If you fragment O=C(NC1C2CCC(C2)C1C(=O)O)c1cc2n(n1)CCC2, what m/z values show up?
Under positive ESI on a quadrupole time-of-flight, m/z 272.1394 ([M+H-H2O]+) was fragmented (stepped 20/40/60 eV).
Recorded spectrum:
ABUNDANT (30-100%): 121.0651 [C8H9O+], 135.0557 [C7H7N2O+], 272.1397 [C15H18N3O2+], 93.0338 [C6H5O+]
LESS ABUNDANT (5-30%): 77.0387 [C6H5+], 134.0717 [C7H8N3+]
CCS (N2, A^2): 161.7
